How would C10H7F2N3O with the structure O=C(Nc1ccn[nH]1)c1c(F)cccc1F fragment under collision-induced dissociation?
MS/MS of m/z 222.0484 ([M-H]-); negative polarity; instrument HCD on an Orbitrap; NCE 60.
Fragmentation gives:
41.998; 6 <CNO->,
52.019; 16 <C3H2N->,
73.008; 5 <C6H->,
93.014; 100 <C6H2F->,
108.020; 99 <C4H2N3O->,
113.020; 20 <C6H3F2->
